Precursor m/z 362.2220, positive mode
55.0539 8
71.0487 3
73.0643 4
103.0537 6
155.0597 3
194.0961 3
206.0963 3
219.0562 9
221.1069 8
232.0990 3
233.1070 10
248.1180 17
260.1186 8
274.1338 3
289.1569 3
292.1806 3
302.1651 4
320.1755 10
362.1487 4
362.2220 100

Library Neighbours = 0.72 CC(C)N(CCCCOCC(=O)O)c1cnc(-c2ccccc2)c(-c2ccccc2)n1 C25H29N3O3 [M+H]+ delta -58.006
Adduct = [M+H]+
Formula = C23H27N3O
Precursor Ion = C23H28N3O+
Smiles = CC(C)N(CCCCO)c1cnc(-c2ccccc2)c(-c2ccccc2)n1
Instrument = Orbitrap ID-X
Collision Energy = NCE 20/45/60 merged
